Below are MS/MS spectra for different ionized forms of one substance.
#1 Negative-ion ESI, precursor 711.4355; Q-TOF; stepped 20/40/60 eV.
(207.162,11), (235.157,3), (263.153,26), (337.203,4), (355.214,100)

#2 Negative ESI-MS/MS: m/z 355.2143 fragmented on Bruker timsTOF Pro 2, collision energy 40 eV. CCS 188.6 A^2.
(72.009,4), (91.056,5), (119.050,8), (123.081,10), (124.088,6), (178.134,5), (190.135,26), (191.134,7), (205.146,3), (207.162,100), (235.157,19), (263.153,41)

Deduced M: 356.2214 from 711.4355 as [2M-H]-, 356.2216 from 355.2143 as [M-H]-.
Question: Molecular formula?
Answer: C20H28N4O2
Question: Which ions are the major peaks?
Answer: from the [M-H]- precursor, 263.153 C13H19N4O2-, 235.157 C12H19N4O-, 207.162 C11H19N4-, 190.135 C11H16N3-, 123.081 C8H11O-
Question: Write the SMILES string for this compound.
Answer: CC(C)c1nc(CC2CCN(C(=O)C(O)Cc3ccccc3)CC2)n[nH]1
